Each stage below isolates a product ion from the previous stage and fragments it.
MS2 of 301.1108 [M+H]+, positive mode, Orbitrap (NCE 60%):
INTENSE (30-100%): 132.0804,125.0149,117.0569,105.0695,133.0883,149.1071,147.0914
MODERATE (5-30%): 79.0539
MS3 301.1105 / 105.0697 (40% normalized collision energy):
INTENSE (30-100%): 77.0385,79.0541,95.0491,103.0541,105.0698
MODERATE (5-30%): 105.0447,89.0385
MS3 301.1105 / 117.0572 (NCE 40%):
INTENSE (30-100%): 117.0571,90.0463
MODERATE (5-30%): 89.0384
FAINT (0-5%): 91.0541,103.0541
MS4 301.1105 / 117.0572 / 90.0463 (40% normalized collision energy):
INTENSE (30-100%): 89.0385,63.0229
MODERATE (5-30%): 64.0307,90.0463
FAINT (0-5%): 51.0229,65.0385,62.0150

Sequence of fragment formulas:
C17H18ClN2O+, minus C9H11ClNO gives C8H7N+, minus CHN gives C7H6+
FORMULA: C17H17ClN2O
SMILES: O=C(Cc1ccc(Cl)cc1)NCc1cncc(C2CC2)c1
